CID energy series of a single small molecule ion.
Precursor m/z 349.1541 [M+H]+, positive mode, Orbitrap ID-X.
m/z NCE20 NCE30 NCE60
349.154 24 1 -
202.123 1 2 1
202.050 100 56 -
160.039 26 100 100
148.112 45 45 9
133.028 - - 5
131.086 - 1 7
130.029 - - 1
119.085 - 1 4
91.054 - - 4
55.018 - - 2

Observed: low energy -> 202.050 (C11H8NO3+) base peak; high energy -> 160.039 (C9H6NO2+) base peak.
fragments	202.050 C11H8NO3+; 160.039 C9H6NO2+; 148.112 C10H14N+
formula	C21H20N2O3
smiles	CC1CN(C(=O)CCN2C(=O)c3ccccc3C2=O)Cc2ccccc21
